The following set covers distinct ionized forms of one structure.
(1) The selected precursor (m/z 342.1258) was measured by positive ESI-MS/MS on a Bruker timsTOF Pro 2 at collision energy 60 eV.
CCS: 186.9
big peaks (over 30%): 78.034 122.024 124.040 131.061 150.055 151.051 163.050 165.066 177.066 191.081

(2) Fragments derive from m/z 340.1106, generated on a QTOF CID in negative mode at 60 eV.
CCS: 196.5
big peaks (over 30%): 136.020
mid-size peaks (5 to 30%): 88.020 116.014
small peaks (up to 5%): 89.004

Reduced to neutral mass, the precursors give 341.1185 from 342.1258 as [M+H]+; 341.1179 from 340.1106 as [M-H]-.
- Give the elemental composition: C18H16FN3O3
- Fragmentation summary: from the [M-H]- precursor, 136.020 C7H3FNO-; 116.014 C7H2NO-; 89.004 C6HO-
- SMILES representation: N#Cc1ccc(OC2CCN(c3ccc(C(=O)O)cn3)CC2)c(F)c1
